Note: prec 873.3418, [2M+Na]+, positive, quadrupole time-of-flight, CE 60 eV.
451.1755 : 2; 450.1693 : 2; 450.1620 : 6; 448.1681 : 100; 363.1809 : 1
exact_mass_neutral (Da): 425.1773. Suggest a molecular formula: C23H27N3O3S.
